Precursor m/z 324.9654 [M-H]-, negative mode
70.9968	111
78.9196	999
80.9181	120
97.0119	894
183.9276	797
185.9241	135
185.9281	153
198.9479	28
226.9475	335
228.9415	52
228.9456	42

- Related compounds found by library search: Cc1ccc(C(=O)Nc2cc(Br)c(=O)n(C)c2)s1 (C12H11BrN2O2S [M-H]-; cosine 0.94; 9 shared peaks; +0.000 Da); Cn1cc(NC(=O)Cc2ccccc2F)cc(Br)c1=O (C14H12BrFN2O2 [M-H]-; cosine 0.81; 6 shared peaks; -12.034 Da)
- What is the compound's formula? C12H11BrN2O2S
- Major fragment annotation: 183.9276 C5HBrN2O-; 97.0119 C5H5S-; 78.9196 Br-
- Structure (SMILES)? Cc1ccsc1C(=O)Nc1cc(Br)c(=O)n(C)c1
- Which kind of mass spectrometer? Bruker timsTOF Pro 2
- Collision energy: 40 eV
- CCS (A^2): 166.0
